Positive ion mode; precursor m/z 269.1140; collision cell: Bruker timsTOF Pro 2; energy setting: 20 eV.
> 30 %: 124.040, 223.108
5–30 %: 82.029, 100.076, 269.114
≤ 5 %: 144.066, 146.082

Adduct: [M+H]+
Neutral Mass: 268.1059
Candidate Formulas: C12H16N2O5 (+3.0 ppm), C10H18F2N2O2S (+3.8 ppm), C7H17ClN6O3 (+6.2 ppm); 23 CHNOPSFCl formulas within 10 ppm
Formula: C12H16N2O5
Fragments: 223.108 C11H15N2O3+; 124.040 C6H6NO2+; 100.076 C5H10NO+; 82.029 C4H4NO+
Neutral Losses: CH2O2 (formic acid (or H2O + CO)) to 223.108
Smiles: Cc1noc(C)c1C(=O)N1CCOC(C)(C(=O)O)C1
Name: 4-(3,5-dimethyl-1,2-oxazole-4-carbonyl)-2-methylmorpholine-2-carboxylic acid
